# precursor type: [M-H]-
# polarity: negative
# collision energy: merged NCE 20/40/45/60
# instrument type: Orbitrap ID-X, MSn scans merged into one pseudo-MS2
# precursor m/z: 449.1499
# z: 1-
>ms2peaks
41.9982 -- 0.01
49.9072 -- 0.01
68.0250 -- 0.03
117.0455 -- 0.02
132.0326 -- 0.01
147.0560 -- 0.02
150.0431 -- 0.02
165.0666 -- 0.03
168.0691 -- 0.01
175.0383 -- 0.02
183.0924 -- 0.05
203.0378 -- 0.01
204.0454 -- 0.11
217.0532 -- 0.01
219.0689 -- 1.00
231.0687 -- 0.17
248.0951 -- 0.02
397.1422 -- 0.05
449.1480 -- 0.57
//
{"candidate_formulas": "C23H23ClN6O2 (+0.2 ppm), C28H22N2O4 (-1.7 ppm), C17H27FN4O7S (-2.8 ppm); 124 CHNOPSFCl formulas within 5 ppm", "formula": "C23H23ClN6O2", "fragments": "397.1422 C22H17N6O2-; 231.0687 C13H12ClN2-; 219.0689 C12H12ClN2-; 183.0924 C12H11N2-", "rdbe": "15", "name": "Nemorexant", "smiles": "c1(C2(C)CCCN2C(=O)c2cc(OC)ccc2-n2nccn2)nc2c(C)c(Cl)ccc2[nH]1"}
